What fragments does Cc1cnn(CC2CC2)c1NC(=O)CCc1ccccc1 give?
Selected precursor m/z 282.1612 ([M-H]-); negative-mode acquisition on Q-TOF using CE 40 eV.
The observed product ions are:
79.030   8 [C4H3N2-]; 95.049   9; 96.057   100 [C4H6N3-]; 108.056   2 [C5H6N3-]; 122.036   23 [C5H4N3O-]; 131.051   3 [C9H7O-]; 134.074   3 [C7H8N3-]; 150.104   23 [C8H12N3-]; 282.161   17 [C17H20N3O-]
Ion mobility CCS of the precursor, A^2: 172.8
